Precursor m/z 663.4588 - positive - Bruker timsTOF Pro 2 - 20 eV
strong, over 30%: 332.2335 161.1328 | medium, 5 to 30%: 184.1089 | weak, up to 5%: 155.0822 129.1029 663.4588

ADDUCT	[2M+H]+
FORMULA	C19H29N3O2
SMILES	Cc1c(C)c(C)c(CNC(=O)NC2CCC(=O)N(C)C2)c(C)c1C
NAME	3-(1-methyl-6-oxopiperidin-3-yl)-1-[(2,3,4,5,6-pentamethylphenyl)methyl]urea
